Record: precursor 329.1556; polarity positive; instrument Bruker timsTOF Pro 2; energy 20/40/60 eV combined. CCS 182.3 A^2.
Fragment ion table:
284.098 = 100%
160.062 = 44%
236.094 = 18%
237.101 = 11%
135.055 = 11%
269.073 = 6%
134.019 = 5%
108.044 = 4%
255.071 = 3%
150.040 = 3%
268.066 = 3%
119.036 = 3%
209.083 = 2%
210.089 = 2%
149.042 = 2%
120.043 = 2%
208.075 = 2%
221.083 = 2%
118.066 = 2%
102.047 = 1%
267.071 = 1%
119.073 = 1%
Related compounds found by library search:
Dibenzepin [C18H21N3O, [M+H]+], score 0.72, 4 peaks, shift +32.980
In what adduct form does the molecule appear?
[M+H]+
Formula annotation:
C16H20N6S
What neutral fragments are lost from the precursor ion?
C2H7N (dimethylamine or ethylamine) to 284.098
What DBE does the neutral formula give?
10
Record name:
N-[2-(dimethylamino)-2-[4-(methylsulfanyl)phenyl]ethyl]-7H-purin-6-amine
Propose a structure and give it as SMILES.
CSc1ccc(C(CNc2ncnc3nc[nH]c23)N(C)C)cc1
